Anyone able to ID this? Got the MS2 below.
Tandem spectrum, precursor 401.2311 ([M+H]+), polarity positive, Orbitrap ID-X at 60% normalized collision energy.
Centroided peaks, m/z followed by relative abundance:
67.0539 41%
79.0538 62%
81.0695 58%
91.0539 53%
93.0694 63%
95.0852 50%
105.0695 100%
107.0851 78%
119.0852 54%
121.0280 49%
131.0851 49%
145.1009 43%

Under [M+H]+, neutral M equals 401.2311 - 1.0073 = 400.2238 Da.
Mass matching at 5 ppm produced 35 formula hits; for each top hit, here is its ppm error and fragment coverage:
C18H33N4O4P -0.3 ppm, 100%
C19H33ClN4O3 -0.7 ppm, 100%
C24H32O5 -2.9 ppm, 100%
C22H31F3O3 +3.2 ppm, 100%
C20H28N6O3 +3.8 ppm, 100%
Tie-break: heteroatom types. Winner C24H32O5 (-2.9 ppm, RDBE 9); runner-up C22H31F3O3 needs more element kinds.
Annotated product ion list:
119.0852 C9H11+, loss of C15H22O5
107.0851 C8H11+, loss of C16H22O5
105.0695 C8H9+, loss of C16H24O5
93.0694 C7H9+, loss of C17H24O5
91.0539 C7H7+, loss of C17H26O5
81.0695 C6H9+, loss of C18H24O5
79.0538 C6H7+, loss of C18H26O5
What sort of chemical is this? Steroids and steroid derivatives
Source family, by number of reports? Bufonidae
Confirmed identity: Desacetylcinobufagin, C24H32O5, OC1CCC2(C)C(CCC3C2CCC2(C)C(c4ccc(=O)oc4)C(O)C4OC342)C1
